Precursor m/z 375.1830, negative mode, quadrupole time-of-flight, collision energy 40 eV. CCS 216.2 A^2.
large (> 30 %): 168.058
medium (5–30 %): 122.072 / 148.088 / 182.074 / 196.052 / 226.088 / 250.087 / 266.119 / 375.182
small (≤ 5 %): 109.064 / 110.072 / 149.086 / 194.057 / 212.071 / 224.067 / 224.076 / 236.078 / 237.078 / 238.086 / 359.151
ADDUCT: [M-H]-
FORMULA: C22H24N4O2
SMILES: CCc1nc2n(n1)CC(NC(=O)c1ccc(OC)c(-c3ccccc3)c1)CC2
NAME: N-{2-ethyl-5H,6H,7H,8H-[1,2,4]triazolo[1,5-a]pyridin-6-yl}-6-methoxy-[1,1'-biphenyl]-3-carboxamide
